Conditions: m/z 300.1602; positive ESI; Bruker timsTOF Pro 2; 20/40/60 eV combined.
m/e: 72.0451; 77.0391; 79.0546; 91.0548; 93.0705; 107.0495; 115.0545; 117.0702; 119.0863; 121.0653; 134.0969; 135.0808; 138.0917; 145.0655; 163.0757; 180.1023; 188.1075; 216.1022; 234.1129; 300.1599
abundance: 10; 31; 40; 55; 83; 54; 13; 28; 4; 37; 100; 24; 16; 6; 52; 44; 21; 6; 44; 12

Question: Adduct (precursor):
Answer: [M+H]+
Question: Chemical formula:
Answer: C18H21NO3
Question: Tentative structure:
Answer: CCC(NC(=O)C1CC2C=CC1C2)(C(=O)O)c1ccccc1
